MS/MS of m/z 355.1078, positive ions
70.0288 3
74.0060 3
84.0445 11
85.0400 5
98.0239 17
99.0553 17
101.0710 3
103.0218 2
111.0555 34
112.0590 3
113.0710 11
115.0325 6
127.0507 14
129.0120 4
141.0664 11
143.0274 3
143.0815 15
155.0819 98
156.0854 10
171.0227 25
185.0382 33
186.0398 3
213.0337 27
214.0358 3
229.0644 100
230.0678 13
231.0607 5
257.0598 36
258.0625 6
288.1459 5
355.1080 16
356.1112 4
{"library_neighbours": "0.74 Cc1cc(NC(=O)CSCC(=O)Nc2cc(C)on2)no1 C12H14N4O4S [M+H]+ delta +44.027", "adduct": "[M+H]+", "candidate_formulas": "C10H14F4N8S (+2.0 ppm), C14H18N4O5S (+2.1 ppm), C7H18F4N8S2 (-7.6 ppm); 112 CHNOPSFCl formulas within 10 ppm", "formula": "C14H18N4O5S", "fragments": "257.0598 C10H13N2O4S+; 229.0644 C9H13N2O3S+; 185.0382 C7H9N2O2S+; 155.0819 C7H11N2O2+; 111.0555 C5H7N2O+", "smiles": "CCN(C(=O)CSCC(=O)Nc1cc(C)on1)C1CC(=O)NC1=O", "instrument": "Bruker timsTOF Pro 2", "collision_energy": "stepped 20/40/60 eV", "ccs": "175.7"}
